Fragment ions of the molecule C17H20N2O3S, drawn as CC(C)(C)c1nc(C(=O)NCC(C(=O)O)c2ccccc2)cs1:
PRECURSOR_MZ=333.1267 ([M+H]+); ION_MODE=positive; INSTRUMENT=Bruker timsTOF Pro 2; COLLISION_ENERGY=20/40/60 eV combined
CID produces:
Major, > 30 %: [103.0546 [C8H7+],168.0484 [C8H10NOS+],197.0746 [C9H13N2OS+]]
Moderate, 5–30 %: [131.0496 [C9H7O+],186.0586,287.1217 [C16H19N2OS+],315.1167 [C17H19N2O2S+],333.1271 [C17H21N2O3S+]]
